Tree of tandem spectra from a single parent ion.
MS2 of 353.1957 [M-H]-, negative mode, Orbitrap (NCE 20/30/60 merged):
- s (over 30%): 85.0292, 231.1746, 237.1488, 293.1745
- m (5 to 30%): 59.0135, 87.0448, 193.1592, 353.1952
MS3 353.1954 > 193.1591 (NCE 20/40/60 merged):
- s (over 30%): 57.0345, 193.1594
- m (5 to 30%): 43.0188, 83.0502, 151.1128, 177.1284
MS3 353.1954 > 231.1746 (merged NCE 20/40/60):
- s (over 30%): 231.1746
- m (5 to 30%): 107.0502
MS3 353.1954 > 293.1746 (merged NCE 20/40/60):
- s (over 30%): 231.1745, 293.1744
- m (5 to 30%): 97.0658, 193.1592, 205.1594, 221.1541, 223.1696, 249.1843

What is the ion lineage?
C19H29O6- -(C6H8O5)-> C13H21O-
C19H29O6- -(C3H6O5)-> C16H23O-
C19H29O6- -(C2H4O2)-> C17H25O4-
Q: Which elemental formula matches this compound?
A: C19H30O6
Q: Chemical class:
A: Carboxylic acids and derivatives / Dicarboxylic acids and derivatives
Q: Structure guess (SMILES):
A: CC(=O)OC1C(O)C(C)(O)C(C=CC(=O)O)C2(C)CCCC(C)(C)C12
